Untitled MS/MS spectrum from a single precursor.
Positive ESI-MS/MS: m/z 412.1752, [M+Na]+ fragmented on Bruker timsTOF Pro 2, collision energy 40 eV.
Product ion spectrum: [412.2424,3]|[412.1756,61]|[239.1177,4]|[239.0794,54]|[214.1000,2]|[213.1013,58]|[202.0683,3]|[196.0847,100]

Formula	C22H23N5O2
Smiles	n1(C)cc(-c2ccccc2)c(NC(=O)NCc2cccc(N3CCCC3=O)c2)n1
